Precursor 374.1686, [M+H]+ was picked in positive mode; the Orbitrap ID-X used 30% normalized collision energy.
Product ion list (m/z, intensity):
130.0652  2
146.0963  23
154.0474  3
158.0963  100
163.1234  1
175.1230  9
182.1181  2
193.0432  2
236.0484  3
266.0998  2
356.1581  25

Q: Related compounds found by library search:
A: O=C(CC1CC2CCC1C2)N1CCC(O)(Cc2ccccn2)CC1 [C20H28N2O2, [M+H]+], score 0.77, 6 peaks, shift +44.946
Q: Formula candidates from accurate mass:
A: C17H22F3N3O3 (0.0 ppm), C15H27N5O2S2 (+1.9 ppm), C14H32ClN3O2S2 (-3.0 ppm), C14H24ClN7O3 (-4.3 ppm), C16H27ClF3NO3 (-4.9 ppm); 41 CHNOPSFCl formulas within 5 ppm
Q: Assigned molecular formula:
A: C17H22F3N3O3
Q: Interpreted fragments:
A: 356.1581 C17H21F3N3O2+, 175.1230 C11H15N2+, 158.0963 C11H12N+, 146.0963 C10H12N+
Q: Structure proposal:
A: CC(C)(NC(=O)C(F)(F)F)C(=O)N1CCC(O)(Cc2ccccn2)CC1
